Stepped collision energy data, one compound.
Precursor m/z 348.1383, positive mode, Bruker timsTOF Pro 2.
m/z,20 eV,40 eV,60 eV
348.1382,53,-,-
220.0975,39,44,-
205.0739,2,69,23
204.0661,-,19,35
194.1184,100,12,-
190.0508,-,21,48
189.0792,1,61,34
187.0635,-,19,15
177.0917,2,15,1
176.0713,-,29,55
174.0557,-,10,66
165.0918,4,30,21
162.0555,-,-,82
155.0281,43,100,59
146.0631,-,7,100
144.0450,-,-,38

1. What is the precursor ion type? [M+H]+
2. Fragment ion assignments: 220.0975 C12H14NO3+, 204.0661 C11H10NO3+, 194.1184 C11H16NO2+, 190.0508 C10H8NO3+, 189.0792 C11H11NO2+, 187.0635 C11H9NO2+, 177.0917 C11H13O2+, 176.0713 C10H10NO2+
3. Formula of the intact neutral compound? C17H21N3O3S
4. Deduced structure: c1nc(NC(=O)N2CCc3cc(OC)c(OC)cc3C2)sc1CC
